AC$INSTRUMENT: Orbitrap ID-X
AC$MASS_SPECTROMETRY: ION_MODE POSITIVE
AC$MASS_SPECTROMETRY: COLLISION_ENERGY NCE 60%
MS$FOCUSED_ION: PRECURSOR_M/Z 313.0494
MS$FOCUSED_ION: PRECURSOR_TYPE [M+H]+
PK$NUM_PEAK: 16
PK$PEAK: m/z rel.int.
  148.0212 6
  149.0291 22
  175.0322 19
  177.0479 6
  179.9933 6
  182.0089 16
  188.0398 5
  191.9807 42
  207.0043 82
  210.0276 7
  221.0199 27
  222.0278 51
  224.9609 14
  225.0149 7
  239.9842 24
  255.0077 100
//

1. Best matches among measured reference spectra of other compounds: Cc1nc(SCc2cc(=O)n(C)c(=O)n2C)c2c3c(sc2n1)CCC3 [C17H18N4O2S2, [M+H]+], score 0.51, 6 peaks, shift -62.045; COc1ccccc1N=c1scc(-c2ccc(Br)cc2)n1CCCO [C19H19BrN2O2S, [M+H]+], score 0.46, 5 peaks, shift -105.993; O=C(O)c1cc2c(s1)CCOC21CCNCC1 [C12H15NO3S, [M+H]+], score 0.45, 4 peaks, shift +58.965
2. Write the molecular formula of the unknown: C13H16N2OS3
3. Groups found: thioether; thiophene; pyrimidine
4. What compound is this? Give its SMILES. CSc1nc(SC)c2c3c(sc2n1)COC(C)(C)C3
